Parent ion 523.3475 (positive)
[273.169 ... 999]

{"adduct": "[2M+Na]+", "neutral_mass": "250.1794", "formula": "C13H22N4O", "precursor_ion": "C26H44N8NaO2+", "fragments": "273.169 C13H22N4NaO+", "instrument": "Bruker timsTOF Pro 2", "collision_energy": "stepped 20/40/60 eV", "ccs": "239.5"}
